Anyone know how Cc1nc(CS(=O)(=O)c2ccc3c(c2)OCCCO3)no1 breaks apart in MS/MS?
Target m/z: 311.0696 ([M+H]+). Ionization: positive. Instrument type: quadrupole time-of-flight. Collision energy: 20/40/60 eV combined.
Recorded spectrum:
109.029 [6]
121.029 [43]
122.037 [15]
150.069 [100]
163.077 [7]
205.098 [42]
311.070 [21]
CCS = 171.8
